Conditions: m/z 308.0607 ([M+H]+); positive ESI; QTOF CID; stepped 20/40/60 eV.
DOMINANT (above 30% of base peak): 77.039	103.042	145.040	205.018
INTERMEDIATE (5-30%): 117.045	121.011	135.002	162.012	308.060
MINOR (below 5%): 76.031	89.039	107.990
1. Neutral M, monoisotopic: 307.0528
2. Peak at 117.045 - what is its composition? C7H5N2+
3. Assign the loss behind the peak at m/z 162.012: C8H6N2O
4. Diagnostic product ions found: 77.039 = phenyl
5. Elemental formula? C15H9N5OS
6. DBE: 14
7. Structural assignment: c1ccc(-c2nnc(Sc3ccc4nccnc4n3)o2)cc1
